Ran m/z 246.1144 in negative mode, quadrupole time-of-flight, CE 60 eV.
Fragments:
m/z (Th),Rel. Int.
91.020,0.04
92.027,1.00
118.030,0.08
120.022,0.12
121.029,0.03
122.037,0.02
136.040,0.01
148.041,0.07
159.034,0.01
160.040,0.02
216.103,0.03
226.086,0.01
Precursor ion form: [M-H]-. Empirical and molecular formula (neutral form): C14H17NO3. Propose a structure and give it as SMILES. C=C1CCN(C(=O)c2ccc(O)c(CO)c2)CC1.
